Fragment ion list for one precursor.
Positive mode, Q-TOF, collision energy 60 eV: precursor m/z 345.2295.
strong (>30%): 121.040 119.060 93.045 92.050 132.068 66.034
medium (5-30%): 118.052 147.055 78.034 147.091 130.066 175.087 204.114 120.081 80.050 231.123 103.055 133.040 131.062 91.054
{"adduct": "[M+H]+", "formula": "C19H28N4O2", "smiles": "CC(C)NC(=O)C1CCCN(C(=O)c2ccnc(NC3CCC3)c2)C1", "name": "(3S)-1-[2-(cyclobutylamino)pyridine-4-carbonyl]-N-(propan-2-yl)piperidine-3-carboxamide"}
